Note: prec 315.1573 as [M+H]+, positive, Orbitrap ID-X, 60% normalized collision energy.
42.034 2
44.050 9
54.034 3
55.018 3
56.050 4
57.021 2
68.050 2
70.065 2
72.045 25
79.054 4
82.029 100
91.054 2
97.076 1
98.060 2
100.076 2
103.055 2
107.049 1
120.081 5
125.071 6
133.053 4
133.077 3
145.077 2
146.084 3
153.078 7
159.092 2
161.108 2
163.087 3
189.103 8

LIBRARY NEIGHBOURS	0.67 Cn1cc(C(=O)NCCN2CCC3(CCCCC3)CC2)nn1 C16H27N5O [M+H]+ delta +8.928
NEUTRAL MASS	314.1491
CANDIDATE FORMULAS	C17H21F3O2 (+2.1 ppm), C13H23N4O3P (-2.4 ppm), C15H18N6O2 (+2.9 ppm), C15H26N2OS2 (+4.4 ppm), C9H20F2N6O4 (-4.4 ppm); 18 CHNOPSFCl formulas within 5 ppm
FORMULA	C15H18N6O2
FRAGMENTS	189.103 C11H13N2O+; 163.087 C9H11N2O+; 153.078 C6H9N4O+; 133.077 C8H9N2+; 72.045 C3H6NO+; 56.050 C3H6N+; 55.018 C3H3O+; 44.050 C2H6N+
SMILES	n1(C)cc(C(=O)NCCn2nc(C)c(-c3ccco3)c2C)nn1
